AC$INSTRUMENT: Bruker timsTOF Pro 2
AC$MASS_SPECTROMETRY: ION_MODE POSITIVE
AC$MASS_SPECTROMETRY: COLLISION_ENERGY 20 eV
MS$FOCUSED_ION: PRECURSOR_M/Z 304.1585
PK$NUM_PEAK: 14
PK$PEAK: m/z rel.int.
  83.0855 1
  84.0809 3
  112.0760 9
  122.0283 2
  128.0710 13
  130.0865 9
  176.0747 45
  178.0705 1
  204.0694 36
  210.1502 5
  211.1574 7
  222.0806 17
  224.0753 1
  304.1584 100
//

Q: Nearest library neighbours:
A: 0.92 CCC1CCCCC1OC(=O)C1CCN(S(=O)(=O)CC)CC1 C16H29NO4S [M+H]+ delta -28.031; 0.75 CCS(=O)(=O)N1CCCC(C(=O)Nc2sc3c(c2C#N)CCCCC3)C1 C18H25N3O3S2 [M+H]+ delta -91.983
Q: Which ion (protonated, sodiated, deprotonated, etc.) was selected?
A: [M+H]+
Q: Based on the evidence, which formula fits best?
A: C14H25NO4S
Q: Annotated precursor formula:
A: C14H26NO4S+
Q: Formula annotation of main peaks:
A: 222.0806 C8H16NO4S+; 204.0694 C8H14NO3S+; 176.0747 C7H14NO2S+
Q: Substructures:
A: ester; sulfonamide; piperidine
Q: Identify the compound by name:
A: cyclohexyl 1-(ethanesulfonyl)piperidine-4-carboxylate
Q: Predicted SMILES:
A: CCS(=O)(=O)N1CCC(C(=O)OC2CCCCC2)CC1
